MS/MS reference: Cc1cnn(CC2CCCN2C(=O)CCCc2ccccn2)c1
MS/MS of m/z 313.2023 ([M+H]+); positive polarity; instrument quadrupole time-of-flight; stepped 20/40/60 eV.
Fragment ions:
84.081 | 12 C5H10N+; 92.049 | 8 C6H6N+; 120.081 | 58 C8H10N+; 138.092 | 35 C8H12NO+; 148.077 | 100 C9H10NO+; 231.150 | 6 C14H19N2O+; 313.203 | 7 C18H25N4O+
Ion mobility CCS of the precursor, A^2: 170.8
